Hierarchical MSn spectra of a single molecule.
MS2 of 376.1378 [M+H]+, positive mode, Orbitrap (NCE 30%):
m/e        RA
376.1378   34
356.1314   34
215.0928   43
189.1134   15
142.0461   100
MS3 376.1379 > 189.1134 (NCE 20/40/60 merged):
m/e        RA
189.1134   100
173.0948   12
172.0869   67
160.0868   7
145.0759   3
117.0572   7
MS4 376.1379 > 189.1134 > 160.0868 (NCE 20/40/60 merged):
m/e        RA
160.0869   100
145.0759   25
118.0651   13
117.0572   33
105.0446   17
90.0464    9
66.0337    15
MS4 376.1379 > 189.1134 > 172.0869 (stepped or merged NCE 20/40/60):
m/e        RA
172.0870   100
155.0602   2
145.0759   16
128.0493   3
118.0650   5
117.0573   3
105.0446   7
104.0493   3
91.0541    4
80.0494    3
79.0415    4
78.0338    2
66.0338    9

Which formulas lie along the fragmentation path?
C18H17F3N5O+ -(C8H4F3NO)-> C10H13N4+ -(CH3N)-> C9H10N3+
C18H17F3N5O+ -(C8H4F3NO)-> C10H13N4+ -(H3N)-> C10H10N3+
Q: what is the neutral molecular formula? C18H16F3N5O. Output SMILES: Cn1nc(-c2cccnc2)cc1CNC(=O)Nc1ccc(C(F)(F)F)cc1.
